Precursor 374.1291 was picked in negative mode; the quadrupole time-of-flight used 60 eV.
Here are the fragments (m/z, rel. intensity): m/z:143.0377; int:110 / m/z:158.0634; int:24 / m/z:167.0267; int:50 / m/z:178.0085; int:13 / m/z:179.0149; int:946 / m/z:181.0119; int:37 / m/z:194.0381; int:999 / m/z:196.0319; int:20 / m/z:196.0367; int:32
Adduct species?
[M+HCOO]-
State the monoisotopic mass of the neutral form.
329.1306
Can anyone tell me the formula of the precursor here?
C16H22ClFN3O4-
Main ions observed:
194.0381 C10H9ClNO-; 167.0267 C9H8ClO-
Deduce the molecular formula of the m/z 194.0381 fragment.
C10H9ClNO-
Which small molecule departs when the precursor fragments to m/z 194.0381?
C6H13FN2O3
Which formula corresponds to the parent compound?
C15H21ClFN3O2
Calculate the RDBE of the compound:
6
Does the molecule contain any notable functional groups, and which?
amide, urea, benzene ring, aryl fluoride, aryl chloride
Report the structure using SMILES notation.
CN(C)C(=O)NCCNC(=O)C(C)(C)c1ccc(Cl)cc1F
